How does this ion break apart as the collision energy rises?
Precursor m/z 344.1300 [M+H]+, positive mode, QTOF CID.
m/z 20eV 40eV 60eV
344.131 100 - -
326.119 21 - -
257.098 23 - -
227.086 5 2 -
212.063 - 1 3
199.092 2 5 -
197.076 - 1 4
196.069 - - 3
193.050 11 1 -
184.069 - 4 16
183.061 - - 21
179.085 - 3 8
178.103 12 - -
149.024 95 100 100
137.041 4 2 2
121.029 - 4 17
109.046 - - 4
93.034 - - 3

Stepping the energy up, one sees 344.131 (C19H19FNO4+) lose its lead to 149.024 (C8H5O3+).
{"fragments": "326.119 C19H17FNO3+; 193.050 C10H9O4+; 178.103 C11H13FN+; 149.024 C8H5O3+; 121.029 C7H5O2+", "formula": "C19H18FNO4", "name": "4-(1,3-dioxaindane-4-carbonyl)-2-(4-fluoro-3-methylphenyl)morpholine", "smiles": "Cc1cc(C2CN(C(=O)c3cccc4c3OCO4)CCO2)ccc1F"}
